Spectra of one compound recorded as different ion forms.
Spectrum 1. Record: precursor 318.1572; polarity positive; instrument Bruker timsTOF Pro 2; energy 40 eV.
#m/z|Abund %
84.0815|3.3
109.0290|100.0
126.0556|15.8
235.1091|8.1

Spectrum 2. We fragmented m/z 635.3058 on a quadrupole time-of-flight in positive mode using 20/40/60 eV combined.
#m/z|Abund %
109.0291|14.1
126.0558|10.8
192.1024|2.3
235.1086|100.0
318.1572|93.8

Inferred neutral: 317.1499 from 318.1572 as [M+H]+, 317.1493 from 635.3058 as [2M+H]+
FORMULA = C15H19N5O3
FRAGMENTS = from the [M+H]+ precursor, 235.1091 C12H15N2O3+, 126.0556 C6H8NO2+, 109.0290 C6H5O2+, 84.0815 C5H10N+
SMILES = Cc1ccc(C(=O)NC2CCN(C(=O)Nc3cn[nH]c3)CC2)o1
